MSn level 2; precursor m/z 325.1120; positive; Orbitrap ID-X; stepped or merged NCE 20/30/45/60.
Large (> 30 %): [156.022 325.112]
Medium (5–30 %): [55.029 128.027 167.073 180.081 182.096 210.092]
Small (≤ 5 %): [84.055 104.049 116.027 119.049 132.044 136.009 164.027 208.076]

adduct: [M+H]+
formula: C17H16N4OS
groups: amide, thioether, benzene ring
smiles: Cn1cnnc1SCC(=O)N(c1ccccc1)c1ccccc1
